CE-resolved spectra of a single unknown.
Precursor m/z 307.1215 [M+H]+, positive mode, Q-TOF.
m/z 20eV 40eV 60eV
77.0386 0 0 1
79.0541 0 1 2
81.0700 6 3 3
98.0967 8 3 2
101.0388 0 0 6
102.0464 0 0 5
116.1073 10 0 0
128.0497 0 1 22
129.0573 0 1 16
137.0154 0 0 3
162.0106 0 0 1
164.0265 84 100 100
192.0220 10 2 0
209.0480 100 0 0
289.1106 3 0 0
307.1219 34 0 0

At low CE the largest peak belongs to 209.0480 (C10H10ClN2O+); by high CE, 164.0265 (C9H7ClN+) is largest.
FRAGMENTS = 209.0480 C10H10ClN2O+; 192.0220 C10H7ClNO+; 164.0265 C9H7ClN+; 129.0573 C9H7N+; 128.0497 C9H6N+; 116.1073 C6H14NO+
FORMULA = C16H19ClN2O2
SMILES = O=C(Cc1c[nH]c2ccc(Cl)cc12)NC1(CO)CCCC1
